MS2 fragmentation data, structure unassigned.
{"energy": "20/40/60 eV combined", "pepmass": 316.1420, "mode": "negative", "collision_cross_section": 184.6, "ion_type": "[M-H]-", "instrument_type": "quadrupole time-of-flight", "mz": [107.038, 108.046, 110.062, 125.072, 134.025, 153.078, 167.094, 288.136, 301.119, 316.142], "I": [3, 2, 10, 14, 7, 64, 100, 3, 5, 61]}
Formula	C15H19N5O3
Smiles	COc1ccc(NC(=O)Cn2nnnc2C2CCOCC2)cc1
